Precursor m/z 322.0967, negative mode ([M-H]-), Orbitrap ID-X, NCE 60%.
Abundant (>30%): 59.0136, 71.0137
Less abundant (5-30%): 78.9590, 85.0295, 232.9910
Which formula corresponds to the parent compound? C12H21NO7S
Can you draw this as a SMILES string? CSC=CC(=O)NCCOC1OC(CO)C(O)C(O)C1O
Identify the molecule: Entadamide-a-beta-d-glucopyranoside
Anyone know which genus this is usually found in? Entada
